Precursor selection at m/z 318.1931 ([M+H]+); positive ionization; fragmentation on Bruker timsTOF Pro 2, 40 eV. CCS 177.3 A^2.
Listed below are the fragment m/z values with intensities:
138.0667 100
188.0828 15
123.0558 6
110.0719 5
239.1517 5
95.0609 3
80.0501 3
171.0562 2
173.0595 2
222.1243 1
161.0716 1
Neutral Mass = 317.1852
Precursor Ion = C16H24N5O2+
Fragments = 239.1517 C11H19N4O2+, 188.0828 C10H10N3O+, 138.0667 C6H8N3O+, 123.0558 C6H7N2O+, 110.0719 C5H8N3+
Formula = C16H23N5O2
Rdbe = 8
Groups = amide; methoxy; tertiary amine; pyrrolidine; pyrazole
Smiles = COC1CCN(Cc2cn(C)nc2C(=O)NCc2ccc[nH]2)C1
Name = 4-[(3-methoxypyrrolidin-1-yl)methyl]-1-methyl-N-[(1H-pyrrol-2-yl)methyl]-1H-pyrazole-3-carboxamide
